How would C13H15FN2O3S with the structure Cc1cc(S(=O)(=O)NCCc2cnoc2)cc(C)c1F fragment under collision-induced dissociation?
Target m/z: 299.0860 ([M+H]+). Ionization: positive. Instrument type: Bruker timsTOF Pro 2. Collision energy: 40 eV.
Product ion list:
77.039[0.14] 83.061[0.08] 95.061[0.10] 97.046[0.05] 103.055[0.34] 111.056[0.19] 123.061[1.00] 151.067[0.06]
